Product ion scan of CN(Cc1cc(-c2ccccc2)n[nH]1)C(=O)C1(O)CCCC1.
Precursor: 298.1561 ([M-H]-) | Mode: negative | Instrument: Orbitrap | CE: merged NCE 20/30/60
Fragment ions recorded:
142.0871 100, 83.0498 21, 298.1557 15, 58.0294 8, 186.1035 7
81.0341 3, 214.0984 3
